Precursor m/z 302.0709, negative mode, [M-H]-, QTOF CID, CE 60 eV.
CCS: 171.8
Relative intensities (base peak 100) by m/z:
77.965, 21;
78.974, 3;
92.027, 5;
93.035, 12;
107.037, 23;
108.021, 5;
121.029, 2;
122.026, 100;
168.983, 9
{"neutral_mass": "303.0777", "precursor_ion": "C12H16NO6S-", "fragments": "93.035 C6H5O-; 92.027 C6H4O-; 77.965 NO2S-", "formula": "C12H17NO6S", "rdbe": "5", "groups": "carboxylic acid; methoxy; sulfonamide; benzene ring", "smiles": "COc1ccc(S(=O)(=O)NCC(C)C(=O)O)c(OC)c1", "name": "3-(2,4-dimethoxybenzenesulfonamido)-2-methylpropanoic acid"}
